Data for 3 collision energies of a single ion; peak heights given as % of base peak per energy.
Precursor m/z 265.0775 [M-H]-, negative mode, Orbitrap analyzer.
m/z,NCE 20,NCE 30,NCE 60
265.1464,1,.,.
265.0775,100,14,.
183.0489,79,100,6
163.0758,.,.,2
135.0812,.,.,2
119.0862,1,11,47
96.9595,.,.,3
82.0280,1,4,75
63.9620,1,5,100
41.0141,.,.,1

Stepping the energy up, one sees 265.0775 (C11H13N4O2S-) lose its lead to 63.9620 (O2S-).
1. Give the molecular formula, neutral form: C11H14N4O2S
2. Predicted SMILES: Cc1cc(C)c(S(=O)(=O)Nc2ncn[nH]2)c(C)c1
